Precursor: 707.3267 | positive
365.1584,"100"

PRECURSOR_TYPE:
[2M+Na]+
State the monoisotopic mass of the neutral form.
342.1692
Empirical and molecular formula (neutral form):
C18H22N4O3
Parent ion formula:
C36H44N8NaO6+
MS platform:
Bruker timsTOF Pro 2
Which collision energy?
40 eV
Collision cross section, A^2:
251.4
